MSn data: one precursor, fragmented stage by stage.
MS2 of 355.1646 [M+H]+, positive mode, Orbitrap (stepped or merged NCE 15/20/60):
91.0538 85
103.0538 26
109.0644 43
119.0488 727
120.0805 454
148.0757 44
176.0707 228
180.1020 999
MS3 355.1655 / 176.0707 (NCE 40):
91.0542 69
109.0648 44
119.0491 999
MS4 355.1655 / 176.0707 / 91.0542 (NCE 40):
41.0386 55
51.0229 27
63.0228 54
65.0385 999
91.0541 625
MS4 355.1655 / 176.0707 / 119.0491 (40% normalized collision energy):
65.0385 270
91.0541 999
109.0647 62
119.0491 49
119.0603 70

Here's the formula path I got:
C20H23N2O4+, minus C10H13NO2 gives C10H10NO2+, minus C3H3NO2 gives C7H7+
C20H23N2O4+, minus C10H13NO2 gives C10H10NO2+, minus C2H3NO gives C8H7O+
Molecular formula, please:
C20H22N2O4
Tentative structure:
COC(=O)C(Cc1ccccc1)NC(=O)CNC(=O)c1ccc(C)cc1
